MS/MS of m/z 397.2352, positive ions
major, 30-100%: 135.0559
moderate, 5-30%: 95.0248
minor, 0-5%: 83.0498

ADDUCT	[M+H]+
NEUTRAL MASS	396.2274
CANDIDATE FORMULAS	C21H28N6O2 (+1.4 ppm), C17H33FN2O7 (+1.9 ppm), C19H33N4O3P (-2.8 ppm), C19H38Cl2N2O2 (-7.8 ppm); 55 CHNOPSFCl formulas within 10 ppm
FORMULA	C21H28N6O2
FRAGMENTS	135.0559 C7H7N2O+, 95.0248 C4H3N2O+
SMILES	Cn1cncc1C1CN(C(=O)c2cnn(C3CC3)c2)CC1CNC(=O)C1(C)CC1
INSTRUMENT	Bruker timsTOF Pro 2
COLLISION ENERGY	60 eV
CCS	207.3
